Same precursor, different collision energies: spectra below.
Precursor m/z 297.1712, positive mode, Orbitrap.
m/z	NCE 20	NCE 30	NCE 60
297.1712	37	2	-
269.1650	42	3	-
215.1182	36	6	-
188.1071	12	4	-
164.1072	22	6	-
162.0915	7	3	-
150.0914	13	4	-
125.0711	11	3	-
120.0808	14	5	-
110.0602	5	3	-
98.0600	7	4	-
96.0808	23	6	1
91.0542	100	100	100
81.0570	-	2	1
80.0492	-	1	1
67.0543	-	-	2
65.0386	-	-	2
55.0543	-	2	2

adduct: [M+H-H2O]+
fragments: 188.1071 C12H14NO+; 164.1072 C10H14NO+; 150.0914 C9H12NO+; 125.0711 C6H9N2O+; 120.0808 C8H10N+; 96.0808 C6H10N+; 91.0542 C7H7+
formula: C17H22N4O2
smiles: CC(C)(O)c1cn(CC2CC(=O)N(Cc3ccccc3)C2)nn1
